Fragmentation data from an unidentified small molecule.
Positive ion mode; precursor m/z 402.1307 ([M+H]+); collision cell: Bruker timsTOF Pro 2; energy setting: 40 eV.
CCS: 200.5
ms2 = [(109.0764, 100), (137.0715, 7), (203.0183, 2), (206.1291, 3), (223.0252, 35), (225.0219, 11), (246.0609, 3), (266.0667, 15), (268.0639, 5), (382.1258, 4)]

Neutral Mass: 401.1230
Formula: C17H19ClF3N5O
Smiles: c1(C)n[nH]c(C)c1CC(=O)N1CCN(c2ncc(C(F)(F)F)cc2Cl)CC1
Name: 1-{4-[3-chloro-5-(trifluoromethyl)pyridin-2-yl]piperazin-1-yl}-2-(3,5-dimethyl-1H-pyrazol-4-yl)ethan-1-one
